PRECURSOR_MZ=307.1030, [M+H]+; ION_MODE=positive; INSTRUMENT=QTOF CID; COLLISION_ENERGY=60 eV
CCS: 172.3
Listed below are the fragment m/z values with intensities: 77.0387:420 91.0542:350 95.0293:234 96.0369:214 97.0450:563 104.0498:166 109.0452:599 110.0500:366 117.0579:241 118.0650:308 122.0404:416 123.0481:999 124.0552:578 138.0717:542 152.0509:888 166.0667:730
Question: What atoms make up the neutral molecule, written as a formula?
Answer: C14H15FN4OS
Question: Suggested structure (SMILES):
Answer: c1(N(C)C)ccc(C(=O)Nc2nnc(C3CC3)s2)cc1F
